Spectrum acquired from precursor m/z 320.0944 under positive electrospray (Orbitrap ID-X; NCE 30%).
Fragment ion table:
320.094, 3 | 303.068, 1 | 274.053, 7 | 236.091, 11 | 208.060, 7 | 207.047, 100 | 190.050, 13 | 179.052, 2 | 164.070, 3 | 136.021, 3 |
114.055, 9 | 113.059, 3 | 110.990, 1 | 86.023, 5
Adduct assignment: [M+H]+
Write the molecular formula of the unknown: C16H17NO4S
2D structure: CCOC(=O)C1=C(N)OC2=C(C(=O)CCC2)C1c1cccs1
